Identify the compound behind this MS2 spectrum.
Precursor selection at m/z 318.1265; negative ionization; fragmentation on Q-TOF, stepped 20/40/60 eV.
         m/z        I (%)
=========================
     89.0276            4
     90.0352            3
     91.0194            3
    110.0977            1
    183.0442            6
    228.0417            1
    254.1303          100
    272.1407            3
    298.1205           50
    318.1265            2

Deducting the [M-H]- adduct from the precursor gives 318.1265 + 1.0073 = 319.1338 Da.
Accurate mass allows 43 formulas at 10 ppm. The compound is C16H18FN3O3 (+1.7 ppm, 9 rings plus double bonds).
Working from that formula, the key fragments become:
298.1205 C16H16N3O3-, loss of hydrogen fluoride (FH)
254.1303 C15H16N3O-, loss of CHFO2
89.0276 C6H3N-, loss of C10H14FN2O3
Substructure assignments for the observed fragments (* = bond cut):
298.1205 *c1ccc(C(=O)O)cc1NC(=O)c1ccnn1C(CC)CC
254.1303 *c1ccc(*)c(NC(=O)c2ccnn2C(CC)CC)c1
Result: 4-fluoro-3-[1-(pentan-3-yl)-1H-pyrazole-5-amido]benzoic acid | C16H18FN3O3 | CCC(CC)n1nccc1C(=O)Nc1cc(C(=O)O)ccc1F
